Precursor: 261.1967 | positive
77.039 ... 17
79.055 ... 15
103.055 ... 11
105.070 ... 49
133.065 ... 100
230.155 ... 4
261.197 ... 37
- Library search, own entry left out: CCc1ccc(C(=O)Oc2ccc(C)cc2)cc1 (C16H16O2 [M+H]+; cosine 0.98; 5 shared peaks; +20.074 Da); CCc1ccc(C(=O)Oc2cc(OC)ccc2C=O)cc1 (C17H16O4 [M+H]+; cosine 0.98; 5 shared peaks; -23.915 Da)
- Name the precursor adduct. [M+H]+
- Formula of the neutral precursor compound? C16H24N2O
- Notable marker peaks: 77.039 = phenyl
- SMILES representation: CNCC1CCCN(C(=O)c2ccc(C)cc2C)C1
- Which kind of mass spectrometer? Bruker timsTOF Pro 2
- Which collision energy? stepped 20/40/60 eV
- CCS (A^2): 163.4
